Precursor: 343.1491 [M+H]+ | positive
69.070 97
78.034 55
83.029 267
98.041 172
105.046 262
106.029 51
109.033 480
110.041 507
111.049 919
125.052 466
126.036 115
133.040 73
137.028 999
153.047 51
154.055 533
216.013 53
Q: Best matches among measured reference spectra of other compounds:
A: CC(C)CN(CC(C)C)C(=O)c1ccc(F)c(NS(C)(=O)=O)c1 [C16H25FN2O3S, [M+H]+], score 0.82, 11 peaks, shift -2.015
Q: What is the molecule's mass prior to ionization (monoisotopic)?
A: 342.1413
Q: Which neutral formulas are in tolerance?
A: C16H23FN2O3S (+1.4 ppm), C11H19ClN10O (-4.0 ppm), C12H22F3N4O2P (-4.2 ppm), C11H18N8O5 (+5.3 ppm), C16H18N6O3 (-6.5 ppm); 64 CHNOPSFCl formulas within 10 ppm
Q: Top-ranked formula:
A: C16H23FN2O3S
Q: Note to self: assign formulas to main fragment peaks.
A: 216.013 C8H7FNO3S+, 125.052 C6H6FN2+, 110.041 C6H5FN+, 78.034 C5H4N+, 69.070 C5H9+
Q: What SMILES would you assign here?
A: CC1(NC(=O)c2ccc(F)c(NS(C)(=O)=O)c2)CCCCCC1
Q: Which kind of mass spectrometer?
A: Bruker timsTOF Pro 2
Q: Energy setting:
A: 60 eV
Q: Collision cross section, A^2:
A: 181.9
